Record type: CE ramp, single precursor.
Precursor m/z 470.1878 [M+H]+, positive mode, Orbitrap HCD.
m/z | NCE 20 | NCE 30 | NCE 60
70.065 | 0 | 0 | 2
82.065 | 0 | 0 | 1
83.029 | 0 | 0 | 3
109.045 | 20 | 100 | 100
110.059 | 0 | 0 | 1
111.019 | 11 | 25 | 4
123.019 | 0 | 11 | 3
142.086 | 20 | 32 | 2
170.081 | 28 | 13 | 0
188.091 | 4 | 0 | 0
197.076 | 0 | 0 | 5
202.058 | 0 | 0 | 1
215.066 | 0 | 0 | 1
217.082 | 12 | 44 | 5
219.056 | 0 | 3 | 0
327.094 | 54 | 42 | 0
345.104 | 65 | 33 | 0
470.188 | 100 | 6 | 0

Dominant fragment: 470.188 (C25H26F2N3O4+) at low energy, 109.045 (C7H6F+) at high energy.
Fragments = 327.094 C18H13F2N2O2+; 170.081 C8H12NO3+; 142.086 C7H12NO2+; 109.045 C7H6F+
Formula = C25H25F2N3O4
Smiles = COC(=O)C1CCN(C(=O)c2cn(Cc3cccc(F)c3)nc2OCc2cccc(F)c2)CC1
